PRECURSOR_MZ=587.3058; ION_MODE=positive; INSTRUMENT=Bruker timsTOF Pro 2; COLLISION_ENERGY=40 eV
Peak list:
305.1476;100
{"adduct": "[2M+Na]+", "formula": "C14H22N2O4", "rdbe": "5"}
